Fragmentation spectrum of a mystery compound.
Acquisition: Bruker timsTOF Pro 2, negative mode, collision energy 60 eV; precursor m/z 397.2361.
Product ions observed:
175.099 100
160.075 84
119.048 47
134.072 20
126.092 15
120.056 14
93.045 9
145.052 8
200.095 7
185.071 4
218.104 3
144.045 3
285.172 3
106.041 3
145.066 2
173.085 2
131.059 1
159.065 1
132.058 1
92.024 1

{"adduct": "[M-H]-", "formula": "C21H30N6O2", "smiles": "Cc1nn(C)c(C)c1-c1cc(C(=O)NC2CCN(C(=O)C3CCCCC3)C2)[nH]n1"}
